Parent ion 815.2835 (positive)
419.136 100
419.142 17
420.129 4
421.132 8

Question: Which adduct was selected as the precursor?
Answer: [2M+Na]+
Question: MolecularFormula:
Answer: C17H24N4O5S
Question: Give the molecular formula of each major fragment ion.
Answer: 419.136 C17H24N4NaO5S+
Question: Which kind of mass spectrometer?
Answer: Bruker timsTOF Pro 2
Question: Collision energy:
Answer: 40 eV
Question: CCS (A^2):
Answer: 276.5
